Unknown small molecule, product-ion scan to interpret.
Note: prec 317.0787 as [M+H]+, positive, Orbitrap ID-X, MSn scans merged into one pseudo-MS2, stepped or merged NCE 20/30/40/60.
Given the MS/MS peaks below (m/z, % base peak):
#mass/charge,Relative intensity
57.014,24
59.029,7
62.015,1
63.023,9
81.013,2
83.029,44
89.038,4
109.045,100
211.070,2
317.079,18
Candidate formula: C13H17FN2O2S2. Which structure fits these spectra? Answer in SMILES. CCCS(=O)(=O)N1CCN=C1SCc1ccccc1F.
